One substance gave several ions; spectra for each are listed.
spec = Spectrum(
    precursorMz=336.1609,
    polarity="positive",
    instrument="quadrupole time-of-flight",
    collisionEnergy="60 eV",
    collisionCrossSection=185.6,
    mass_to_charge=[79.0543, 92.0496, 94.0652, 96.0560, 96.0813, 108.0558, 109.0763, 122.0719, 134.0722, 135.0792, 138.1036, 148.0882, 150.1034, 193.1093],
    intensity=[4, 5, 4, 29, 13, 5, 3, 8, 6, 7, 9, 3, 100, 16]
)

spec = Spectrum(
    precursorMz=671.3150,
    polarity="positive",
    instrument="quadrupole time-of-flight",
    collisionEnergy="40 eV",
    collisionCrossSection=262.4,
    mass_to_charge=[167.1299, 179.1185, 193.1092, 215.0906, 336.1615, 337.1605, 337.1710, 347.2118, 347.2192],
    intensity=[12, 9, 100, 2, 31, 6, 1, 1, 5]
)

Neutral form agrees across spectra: 335.1536 from 336.1609 as [M+H]+, 335.1539 from 671.3150 as [2M+H]+.
Chemical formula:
C14H21N7OS
Note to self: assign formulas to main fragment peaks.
from the [2M+H]+ precursor, 336.1615 C14H22N7OS+; 193.1092 C9H13N4O+; 167.1299 C8H15N4+
Proposed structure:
CCCc1nnc(NC(=O)NCc2nnc3n2CCCCC3)s1
